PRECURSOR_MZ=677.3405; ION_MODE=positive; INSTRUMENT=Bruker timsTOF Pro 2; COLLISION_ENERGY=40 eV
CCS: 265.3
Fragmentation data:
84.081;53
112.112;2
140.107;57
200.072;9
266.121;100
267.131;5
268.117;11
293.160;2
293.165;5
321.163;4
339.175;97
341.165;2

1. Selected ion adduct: [2M+H]+
2. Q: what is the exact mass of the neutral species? 338.1664
3. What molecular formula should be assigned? C17H26N2O3S
4. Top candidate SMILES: CCNC(=O)C1(NS(=O)(=O)c2ccc(C(C)C)cc2)CCCC1
